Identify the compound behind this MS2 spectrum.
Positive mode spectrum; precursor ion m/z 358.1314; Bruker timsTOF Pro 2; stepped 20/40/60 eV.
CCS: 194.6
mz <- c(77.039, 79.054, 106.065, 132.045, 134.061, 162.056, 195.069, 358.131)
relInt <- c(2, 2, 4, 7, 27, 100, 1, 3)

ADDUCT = [M+H]+
FORMULA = C19H20ClN3O2
SMILES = O=C1COc2ccc(CN3CCN(c4ccc(Cl)cc4)CC3)cc2N1
